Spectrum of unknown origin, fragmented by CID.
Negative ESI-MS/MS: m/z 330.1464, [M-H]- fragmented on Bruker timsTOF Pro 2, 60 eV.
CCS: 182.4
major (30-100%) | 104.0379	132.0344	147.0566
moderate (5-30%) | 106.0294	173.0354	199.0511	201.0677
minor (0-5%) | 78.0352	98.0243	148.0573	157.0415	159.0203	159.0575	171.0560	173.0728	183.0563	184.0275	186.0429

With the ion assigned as [M-H]-, the free molecule has mass 330.1464 + 1.0073 = 331.1537.
43 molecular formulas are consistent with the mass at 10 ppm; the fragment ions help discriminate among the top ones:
C17H21N3O4 +1.4 ppm, 100%
C11H22N7O3P +4.5 ppm, 89%
C15H18FN7O -6.1 ppm, 100%
C10H18FN9O3 +6.1 ppm, 89%
Rather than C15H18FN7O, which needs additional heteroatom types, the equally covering C17H21N3O4 is selected (+1.4 ppm, RDBE 9).
Assigned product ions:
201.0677 C11H9N2O2-, loss of C6H11NO2
199.0511 C11H7N2O2-, loss of C6H13NO2
173.0354 C9H5N2O2-, loss of C8H15NO2
147.0566 C8H7N2O-, loss of C9H13NO3
132.0344 C7H4N2O-, loss of C10H16NO3
106.0294 C6H4NO-, loss of C11H16N2O3
104.0379 C6H4N2-, loss of C11H16NO4
Fragment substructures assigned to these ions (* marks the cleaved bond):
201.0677 *CCC(=O)Nc1ccc2oc(C)nc2c1
173.0354 *C(=O)Nc1ccc2oc(C)nc2c1
147.0566 *Nc1ccc2oc(C)nc2c1
132.0344 *Nc1ccc2oc(*)nc2c1
Answer: C17H21N3O4, N(C(=O)CCC(=O)N1CCCOCC1)c1ccc2oc(C)nc2c1
